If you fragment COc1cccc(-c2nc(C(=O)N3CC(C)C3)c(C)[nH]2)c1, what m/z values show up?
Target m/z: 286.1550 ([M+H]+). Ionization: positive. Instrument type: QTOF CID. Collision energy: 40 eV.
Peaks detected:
mass = 215.0822, 160.0764, 200.0588, 174.0555, 172.0635, 146.0608, 134.0607, 187.0870
Height = 100, 39, 18, 8, 7, 6, 5, 5
CCS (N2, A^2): 172.8
